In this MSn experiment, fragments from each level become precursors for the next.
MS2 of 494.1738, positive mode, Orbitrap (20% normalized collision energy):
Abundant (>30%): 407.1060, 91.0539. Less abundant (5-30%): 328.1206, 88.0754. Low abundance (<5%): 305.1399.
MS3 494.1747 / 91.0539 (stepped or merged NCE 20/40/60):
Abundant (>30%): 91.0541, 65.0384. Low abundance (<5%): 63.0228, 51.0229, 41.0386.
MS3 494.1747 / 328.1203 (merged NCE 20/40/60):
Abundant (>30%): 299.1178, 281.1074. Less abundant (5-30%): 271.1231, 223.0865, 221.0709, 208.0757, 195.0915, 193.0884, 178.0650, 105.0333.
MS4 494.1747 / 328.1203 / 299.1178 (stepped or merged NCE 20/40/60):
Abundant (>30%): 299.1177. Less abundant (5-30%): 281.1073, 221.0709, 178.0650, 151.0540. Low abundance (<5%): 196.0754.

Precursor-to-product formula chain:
C26H28N3O5S+, minus C19H21N3O5S gives C7H7+
Question: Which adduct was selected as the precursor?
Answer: [M+H]+
Question: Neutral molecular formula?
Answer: C26H27N3O5S
Question: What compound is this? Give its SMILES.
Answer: CS(=O)(=O)N(Cc1ccccc1)c1ccccc1C(=O)Nc1ccccc1C(=O)N1CCOCC1
